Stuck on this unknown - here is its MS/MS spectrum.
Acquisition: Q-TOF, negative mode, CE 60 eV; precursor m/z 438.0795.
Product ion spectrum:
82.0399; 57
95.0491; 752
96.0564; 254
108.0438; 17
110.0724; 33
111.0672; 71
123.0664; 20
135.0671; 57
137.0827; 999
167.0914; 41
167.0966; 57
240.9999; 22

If [M+HCOO]- is correct, the neutral compound is 438.0795 - 44.9982 = 393.0813 Da.
Allowing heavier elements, C16H20BrN5O2 fits at +3.2 ppm (RDBE 9).
Assigned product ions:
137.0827 C6H9N4-, loss of C11H12BrNO4
135.0671 C6H7N4-, loss of C11H14BrNO4
111.0672 C4H7N4-, loss of C13H14BrNO4
110.0724 C5H8N3-, loss of C12H13BrN2O4
96.0564 C4H6N3-, loss of C13H15BrN2O4
82.0399 C3H4N3-, loss of C14H17BrN2O4
Formula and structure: C16H20BrN5O2; Cc1cc(CNC(=O)NCc2nnc3n2CCOCC3)ccc1Br
